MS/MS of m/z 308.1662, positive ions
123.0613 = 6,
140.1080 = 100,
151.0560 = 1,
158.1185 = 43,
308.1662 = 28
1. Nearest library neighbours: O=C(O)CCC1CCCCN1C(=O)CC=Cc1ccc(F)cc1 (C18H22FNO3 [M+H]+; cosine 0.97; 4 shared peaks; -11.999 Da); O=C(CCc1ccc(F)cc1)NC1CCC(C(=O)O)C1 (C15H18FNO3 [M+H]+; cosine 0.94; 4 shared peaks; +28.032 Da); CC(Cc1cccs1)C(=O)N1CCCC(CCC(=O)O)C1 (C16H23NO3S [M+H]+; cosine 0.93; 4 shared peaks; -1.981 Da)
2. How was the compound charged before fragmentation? [M+H]+
3. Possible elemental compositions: C17H22FNO3 (+1.8 ppm), C13H21N7S (+3.3 ppm), C11H23FN5O2P (+5.2 ppm), C12H25N3O4S (+7.6 ppm), C15H21F4NO (+9.8 ppm); 22 CHNOPSFCl formulas within 10 ppm
4. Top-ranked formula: C17H22FNO3
5. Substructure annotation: carboxylic acid, amide, benzene ring, piperidine, aryl fluoride
6. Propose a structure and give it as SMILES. O=C(O)CCC1CCCCN1C(=O)CCc1ccccc1F
7. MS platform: Bruker timsTOF Pro 2
8. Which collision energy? 20 eV
9. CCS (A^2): 166.3
